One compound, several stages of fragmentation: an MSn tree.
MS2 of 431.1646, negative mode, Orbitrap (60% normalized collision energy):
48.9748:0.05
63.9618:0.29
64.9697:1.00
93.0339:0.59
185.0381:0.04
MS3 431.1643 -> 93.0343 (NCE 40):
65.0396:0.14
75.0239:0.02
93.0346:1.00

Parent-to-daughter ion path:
C22H27N2O5S- -(C16H22N2O4S)-> C6H5O-
Question: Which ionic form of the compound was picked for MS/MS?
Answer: [M-H]-
Question: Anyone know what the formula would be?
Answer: C22H28N2O5S
Question: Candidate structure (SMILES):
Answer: COc1ccc(CCS(=O)(=O)NCC2CCN(C(=O)Oc3ccccc3)CC2)cc1
